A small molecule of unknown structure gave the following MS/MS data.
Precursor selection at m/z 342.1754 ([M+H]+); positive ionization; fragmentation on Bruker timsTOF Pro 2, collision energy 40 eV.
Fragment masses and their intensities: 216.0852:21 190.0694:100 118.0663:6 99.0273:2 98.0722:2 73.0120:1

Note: [M+H]+ assumed; M = 342.1754 - 1.0073 = 341.1681 Da.
Taking C18H23N5S from the 39 candidates at 10 ppm (+2.1 ppm error, RDBE 10).
Key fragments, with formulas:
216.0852 C13H14NS+, loss of C5H10N4
190.0694 C11H12NS+, loss of C7H12N4
Solution: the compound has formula C18H23N5S and SMILES CCn1nncc1CNC(C)c1sc(-c2ccc(C)cc2)nc1C.
